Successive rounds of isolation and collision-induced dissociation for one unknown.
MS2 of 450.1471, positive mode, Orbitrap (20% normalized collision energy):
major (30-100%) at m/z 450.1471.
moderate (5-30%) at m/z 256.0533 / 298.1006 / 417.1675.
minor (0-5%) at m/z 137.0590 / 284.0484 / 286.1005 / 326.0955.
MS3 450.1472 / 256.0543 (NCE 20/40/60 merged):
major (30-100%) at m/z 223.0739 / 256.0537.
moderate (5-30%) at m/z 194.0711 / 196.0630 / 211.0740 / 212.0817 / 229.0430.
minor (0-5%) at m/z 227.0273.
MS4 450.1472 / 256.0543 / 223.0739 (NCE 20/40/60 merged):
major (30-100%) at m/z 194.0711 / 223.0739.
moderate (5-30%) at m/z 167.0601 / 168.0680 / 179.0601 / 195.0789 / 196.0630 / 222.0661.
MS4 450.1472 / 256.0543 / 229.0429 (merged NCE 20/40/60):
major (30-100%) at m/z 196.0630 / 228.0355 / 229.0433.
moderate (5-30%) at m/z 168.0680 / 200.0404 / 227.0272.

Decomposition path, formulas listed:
C24H24N3O4S+, minus C11H14O3 gives C13H10N3OS+, minus HS gives C13H9N3O+
C24H24N3O4S+, minus C11H14O3 gives C13H10N3OS+, minus CHN gives C12H9N2OS+
Which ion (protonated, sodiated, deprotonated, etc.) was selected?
[M+H]+
Candidate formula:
C24H23N3O4S
SMILES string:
COc1ccccc1OCC(=O)Nc1ccc2c(c1)Sc1ncccc1C(=O)N2C(C)C
